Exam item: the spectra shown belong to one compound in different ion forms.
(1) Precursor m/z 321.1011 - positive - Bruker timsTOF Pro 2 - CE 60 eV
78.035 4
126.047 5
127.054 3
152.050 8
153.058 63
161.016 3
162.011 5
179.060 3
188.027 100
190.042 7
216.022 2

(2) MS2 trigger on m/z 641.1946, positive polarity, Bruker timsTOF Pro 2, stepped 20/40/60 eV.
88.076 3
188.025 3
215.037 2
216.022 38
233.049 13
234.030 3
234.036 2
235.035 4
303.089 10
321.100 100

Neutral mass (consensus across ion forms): 320.0938 from 321.1011 as [M+H]+, 320.0937 from 641.1946 as [2M+H]+
1. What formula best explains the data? C16H17ClN2O3
2. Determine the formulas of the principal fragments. from the [M+H]+ precursor, 190.042 C11H9ClN+; 188.027 C11H7ClN+; 162.011 C9H5ClN+; 153.058 C11H7N+; 152.050 C11H6N+
3. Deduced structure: CC(CO)(CO)NC(=O)c1cc(-c2ccccn2)ccc1Cl
